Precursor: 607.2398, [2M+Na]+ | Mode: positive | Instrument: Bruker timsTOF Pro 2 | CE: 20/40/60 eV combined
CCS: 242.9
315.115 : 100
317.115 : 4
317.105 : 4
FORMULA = C15H20N2O2S
